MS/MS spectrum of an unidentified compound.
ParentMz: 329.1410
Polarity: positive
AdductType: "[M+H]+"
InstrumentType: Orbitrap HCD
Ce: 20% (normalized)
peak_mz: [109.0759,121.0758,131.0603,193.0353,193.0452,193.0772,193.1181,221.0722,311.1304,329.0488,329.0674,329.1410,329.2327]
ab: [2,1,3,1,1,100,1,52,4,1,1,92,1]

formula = C17H17FN4O2
smiles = O=C(CN1CCN(c2ccc(F)cc2)C1=O)NCc1ccccn1
